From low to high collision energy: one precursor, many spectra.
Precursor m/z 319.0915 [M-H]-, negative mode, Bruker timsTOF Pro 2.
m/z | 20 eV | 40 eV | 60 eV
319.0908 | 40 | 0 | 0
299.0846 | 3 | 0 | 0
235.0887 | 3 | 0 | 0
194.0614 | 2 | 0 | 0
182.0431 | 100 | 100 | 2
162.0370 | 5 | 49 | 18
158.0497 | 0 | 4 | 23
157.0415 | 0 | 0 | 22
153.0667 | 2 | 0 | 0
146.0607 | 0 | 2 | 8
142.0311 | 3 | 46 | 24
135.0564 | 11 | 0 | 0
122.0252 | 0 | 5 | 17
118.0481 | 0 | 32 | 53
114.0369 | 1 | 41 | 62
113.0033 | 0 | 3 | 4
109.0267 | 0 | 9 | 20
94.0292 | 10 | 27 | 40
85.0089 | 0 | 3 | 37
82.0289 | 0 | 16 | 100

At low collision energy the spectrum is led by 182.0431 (C6H7F3NO2-); at high energy, 82.0289 (C4H4NO-) takes over.
Question: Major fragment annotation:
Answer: 182.0431 C6H7F3NO2-, 162.0370 C6H6F2NO2-, 142.0311 C6H5FNO2-, 135.0564 C7H7N2O-, 122.0252 C6H4NO2-, 118.0481 C5H6F2N-, 109.0267 C4H4F3-, 94.0292 C5H4NO-
Question: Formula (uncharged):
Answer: C13H15F3N2O4
Question: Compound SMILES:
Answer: FC(F)(F)C1CN(C(=O)Cc2c(C)noc2C)CC1C(=O)O
Question: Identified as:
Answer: (3S,4S)-1-[2-(3,5-dimethyl-1,2-oxazol-4-yl)acetyl]-4-(trifluoromethyl)pyrrolidine-3-carboxylic acid
